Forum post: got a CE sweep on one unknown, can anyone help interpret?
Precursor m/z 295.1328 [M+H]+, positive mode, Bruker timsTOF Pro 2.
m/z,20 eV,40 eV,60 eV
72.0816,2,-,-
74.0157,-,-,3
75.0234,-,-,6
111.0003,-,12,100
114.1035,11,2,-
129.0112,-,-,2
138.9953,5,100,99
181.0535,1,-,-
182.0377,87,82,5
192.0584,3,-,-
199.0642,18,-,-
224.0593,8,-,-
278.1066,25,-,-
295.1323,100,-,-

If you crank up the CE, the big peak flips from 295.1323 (C14H20ClN4O+) to 111.0003 (C6H4Cl+).
Key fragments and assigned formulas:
278.1066 C14H17ClN3O+, 182.0377 C9H9ClNO+, 138.9953 C7H4ClO+, 114.1035 C5H12N3+, 111.0003 C6H4Cl+
Predicted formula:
C14H19ClN4O
Which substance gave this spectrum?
N-[2-({amino[(2-methylprop-2-en-1-yl)amino]methylidene}amino)ethyl]-4-chlorobenzamide
Translate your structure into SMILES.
C=C(C)CNC(N)=NCCNC(=O)c1ccc(Cl)cc1
